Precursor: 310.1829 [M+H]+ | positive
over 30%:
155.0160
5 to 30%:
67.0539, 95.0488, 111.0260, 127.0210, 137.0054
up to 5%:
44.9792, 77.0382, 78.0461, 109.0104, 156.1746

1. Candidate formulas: C17H27NO2S (-2.0 ppm), C15H21F2N5 (-2.8 ppm), C10H24FN7OS (+3.0 ppm); 7 CHNOPSFCl formulas within 5 ppm
2. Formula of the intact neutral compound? C17H27NO2S
3. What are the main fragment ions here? 156.1746 C10H22N+, 155.0160 C7H7O2S+, 137.0054 C7H5OS+, 127.0210 C6H7OS+, 111.0260 C6H7S+, 109.0104 C6H5S+, 67.0539 C5H7+
4. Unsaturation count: 5
5. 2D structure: Cc1sc(C(=O)O)cc1CN1CCCC(C(C)(C)C)CC1
6. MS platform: Orbitrap ID-X
7. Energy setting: 60% (normalized)
